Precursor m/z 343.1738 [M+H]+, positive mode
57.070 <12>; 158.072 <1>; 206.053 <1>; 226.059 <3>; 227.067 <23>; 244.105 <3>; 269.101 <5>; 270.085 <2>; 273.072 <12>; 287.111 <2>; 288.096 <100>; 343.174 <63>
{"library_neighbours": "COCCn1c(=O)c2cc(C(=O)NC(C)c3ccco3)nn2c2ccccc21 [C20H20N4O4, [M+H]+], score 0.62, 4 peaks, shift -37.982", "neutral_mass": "342.1667", "candidate_formulas": "C16H21F3N4O (-0.7 ppm), C14H26N6S2 (+1.4 ppm), C12H28FN4O2PS (+3.1 ppm), C13H22N6O5 (+4.0 ppm); 25 CHNOPSFCl formulas within 5 ppm", "formula": "C16H21F3N4O", "fragments": "269.101 C12H12F3N4+, 226.059 C10H7F3N3+, 57.070 C4H9+", "diagnostic_ions": "57.070 = butyl cation", "groups": "amide; pyrazole; pyrimidine; trifluoromethyl", "smiles": "CC(C)CNC(=O)c1cc2nc(C(C)(C)C)cc(C(F)(F)F)n2n1", "instrument": "Orbitrap ID-X", "collision_energy": "merged NCE 20/45/60"}
